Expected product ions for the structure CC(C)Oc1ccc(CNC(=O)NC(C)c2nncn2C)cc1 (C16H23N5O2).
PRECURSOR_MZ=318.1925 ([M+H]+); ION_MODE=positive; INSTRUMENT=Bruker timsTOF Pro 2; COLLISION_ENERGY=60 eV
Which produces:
107.0499 : 100 C7H7O+; 84.0560 : 45 C3H6N3+; 77.0390 : 22 C6H5+; 110.0721 : 17 C5H8N3+; 79.0543 : 6 C6H7+
